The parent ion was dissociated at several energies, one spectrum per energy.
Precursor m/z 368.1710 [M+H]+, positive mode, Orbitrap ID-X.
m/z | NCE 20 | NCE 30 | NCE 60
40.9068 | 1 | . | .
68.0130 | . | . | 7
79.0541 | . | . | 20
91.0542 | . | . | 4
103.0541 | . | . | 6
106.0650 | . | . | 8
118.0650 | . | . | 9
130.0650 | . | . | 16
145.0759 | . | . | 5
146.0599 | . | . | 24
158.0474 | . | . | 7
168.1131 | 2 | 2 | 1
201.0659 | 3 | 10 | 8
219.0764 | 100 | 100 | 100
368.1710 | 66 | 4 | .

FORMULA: C19H21N5O3
SMILES: Cc1ccc(-n2[nH]c(C(=O)N3CCC(c4nc(C)no4)CC3)cc2=O)cc1
